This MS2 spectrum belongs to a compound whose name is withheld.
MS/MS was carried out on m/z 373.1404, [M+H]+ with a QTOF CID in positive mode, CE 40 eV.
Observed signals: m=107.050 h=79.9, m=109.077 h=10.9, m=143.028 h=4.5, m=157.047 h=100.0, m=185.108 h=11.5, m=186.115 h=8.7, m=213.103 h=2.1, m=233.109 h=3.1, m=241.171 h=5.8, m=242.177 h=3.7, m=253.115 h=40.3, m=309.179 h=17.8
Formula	C17H22F2N2O3S
Groups	sulfone; benzene ring; imidazole
Smiles	CCCCn1c(S(=O)(=O)Cc2ccc(OC(F)F)cc2)nc(C)c1C
